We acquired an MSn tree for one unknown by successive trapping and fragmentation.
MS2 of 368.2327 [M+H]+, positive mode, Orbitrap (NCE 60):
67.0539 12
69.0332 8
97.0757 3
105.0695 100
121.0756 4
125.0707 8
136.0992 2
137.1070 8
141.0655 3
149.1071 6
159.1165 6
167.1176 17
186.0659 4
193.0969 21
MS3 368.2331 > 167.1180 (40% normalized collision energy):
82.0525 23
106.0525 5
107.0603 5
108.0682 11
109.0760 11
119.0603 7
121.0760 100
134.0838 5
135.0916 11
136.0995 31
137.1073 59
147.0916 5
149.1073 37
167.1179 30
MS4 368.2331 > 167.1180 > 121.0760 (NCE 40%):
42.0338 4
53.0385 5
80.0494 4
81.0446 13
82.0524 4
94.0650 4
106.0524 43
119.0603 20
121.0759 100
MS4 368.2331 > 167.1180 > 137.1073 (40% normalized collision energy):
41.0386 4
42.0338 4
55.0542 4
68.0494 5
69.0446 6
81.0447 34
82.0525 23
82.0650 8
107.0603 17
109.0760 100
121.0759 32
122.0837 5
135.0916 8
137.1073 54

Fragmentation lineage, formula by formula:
C22H30N3O2+ -(C13H15NO)-> C9H15N2O+ -(C2H6O)-> C7H9N2+
C22H30N3O2+ -(C13H15NO)-> C9H15N2O+ -(CH2O)-> C8H13N2+
1. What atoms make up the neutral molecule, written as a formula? C22H29N3O2
2. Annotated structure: CCn1ccnc1C1OCCC1C(=O)NC1(c2cccc(C)c2)CCCC1
3. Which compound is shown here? (2R,3R)-2-(1-ethyl-1H-imidazol-2-yl)-N-[1-(3-methylphenyl)cyclopentyl]oxolane-3-carboxamide
